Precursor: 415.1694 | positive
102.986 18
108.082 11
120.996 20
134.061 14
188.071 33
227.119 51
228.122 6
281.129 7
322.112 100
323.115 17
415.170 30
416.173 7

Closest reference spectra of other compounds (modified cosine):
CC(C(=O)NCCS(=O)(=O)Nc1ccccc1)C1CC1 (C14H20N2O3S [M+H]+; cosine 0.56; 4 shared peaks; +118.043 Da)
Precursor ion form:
[M+H]+
Give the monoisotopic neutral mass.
414.1613
Which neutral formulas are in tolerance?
C15H26N8O2S2 (+0.3 ppm), C22H26N2O4S (+1.9 ppm), C15H27FN2O10 (-6.9 ppm); 155 CHNOPSFCl formulas within 10 ppm
Chemical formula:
C22H26N2O4S
Connectivity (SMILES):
Cc1ccc(C(=O)Nc2ccccc2)cc1NC(=O)CCS(=O)(=O)C1CCCC1
Which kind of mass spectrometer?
Bruker timsTOF Pro 2
CE:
stepped 20/40/60 eV
Collision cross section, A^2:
210.6
